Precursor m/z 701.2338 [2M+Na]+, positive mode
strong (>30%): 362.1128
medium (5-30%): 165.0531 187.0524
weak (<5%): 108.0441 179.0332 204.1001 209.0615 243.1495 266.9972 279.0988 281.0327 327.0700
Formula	C18H17N3O4
Groups	amide; alcohol; benzene ring
Smiles	Cc1noc(-c2ccccc2C(=O)Nc2ccc(OCCO)cc2)n1
Instrument	Bruker timsTOF Pro 2
Collision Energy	60 eV
Ccs	249.8
